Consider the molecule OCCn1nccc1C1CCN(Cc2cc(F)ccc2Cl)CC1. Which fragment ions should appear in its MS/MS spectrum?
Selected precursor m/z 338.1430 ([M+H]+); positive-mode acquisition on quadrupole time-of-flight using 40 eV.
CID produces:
338.144:8[C17H22ClFN3O+] 226.079:7[C12H14ClFN+] 143.007:100[C7H5ClF+] 139.087:6[C7H11N2O+]
Ion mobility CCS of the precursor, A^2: 180.3
